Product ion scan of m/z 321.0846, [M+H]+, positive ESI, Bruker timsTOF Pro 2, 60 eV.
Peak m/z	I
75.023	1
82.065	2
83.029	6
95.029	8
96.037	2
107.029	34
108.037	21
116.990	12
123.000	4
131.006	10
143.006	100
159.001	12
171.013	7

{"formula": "C13H18ClFN2O2S", "smiles": "CNC1CCN(S(=O)(=O)c2cc(C)c(F)cc2Cl)CC1"}
